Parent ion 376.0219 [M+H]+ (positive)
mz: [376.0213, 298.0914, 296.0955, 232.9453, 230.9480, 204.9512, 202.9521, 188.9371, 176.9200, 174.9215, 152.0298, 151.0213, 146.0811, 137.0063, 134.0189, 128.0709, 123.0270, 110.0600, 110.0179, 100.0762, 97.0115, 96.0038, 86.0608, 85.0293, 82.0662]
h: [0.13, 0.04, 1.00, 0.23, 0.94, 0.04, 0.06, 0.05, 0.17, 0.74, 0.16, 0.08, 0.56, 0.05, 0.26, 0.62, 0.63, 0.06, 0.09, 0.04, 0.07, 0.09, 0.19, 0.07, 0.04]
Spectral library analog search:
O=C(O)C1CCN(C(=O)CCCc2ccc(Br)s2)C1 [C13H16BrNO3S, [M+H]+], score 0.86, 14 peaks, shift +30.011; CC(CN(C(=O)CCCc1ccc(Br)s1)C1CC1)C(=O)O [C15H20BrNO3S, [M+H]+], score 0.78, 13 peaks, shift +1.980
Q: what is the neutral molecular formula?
C14H18BrNO4S
What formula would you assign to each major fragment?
296.0955 C14H18NO4S+; 230.9480 C8H8BrOS+; 174.9215 C5H4BrS+; 146.0811 C6H12NO3+; 134.0189 C8H6S+; 128.0709 C6H10NO2+; 123.0270 C7H7S+; 86.0608 C4H8NO+
So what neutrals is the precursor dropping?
BrH (hydrogen bromide) to 296.0955
Molecular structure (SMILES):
O=C(O)CC1CN(C(=O)CCCc2ccc(Br)s2)CCO1
Name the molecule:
2-{4-[4-(5-bromothiophen-2-yl)butanoyl]morpholin-2-yl}acetic acid
Instrument:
Bruker timsTOF Pro 2
Collision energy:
stepped 20/40/60 eV
Collision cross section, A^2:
171.6
